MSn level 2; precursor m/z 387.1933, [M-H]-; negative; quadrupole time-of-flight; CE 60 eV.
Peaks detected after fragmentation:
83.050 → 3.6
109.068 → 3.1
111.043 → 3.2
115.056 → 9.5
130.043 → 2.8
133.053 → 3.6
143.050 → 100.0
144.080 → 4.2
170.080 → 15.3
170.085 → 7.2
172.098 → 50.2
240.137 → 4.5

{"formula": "C21H28N2O5", "groups": "carboxylic acid; amide; methoxy; benzene ring; piperidine", "smiles": "COC(C(=O)O)C1CCN(C(=O)CC2c3ccccc3CCN2C(C)=O)CC1"}
